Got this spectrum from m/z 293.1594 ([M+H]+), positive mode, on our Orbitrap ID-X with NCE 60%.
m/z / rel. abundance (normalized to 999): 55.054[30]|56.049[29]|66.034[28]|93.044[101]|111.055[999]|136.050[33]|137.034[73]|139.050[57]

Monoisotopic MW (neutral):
292.1535
Propose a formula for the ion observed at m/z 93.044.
C5H5N2+
m/z 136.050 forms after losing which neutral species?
C8H15NO2
Empirical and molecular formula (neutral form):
C14H20N4O3
Structural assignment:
CC1(C)CC(NC(=O)Nc2ccc(C(N)=O)nc2)CCO1
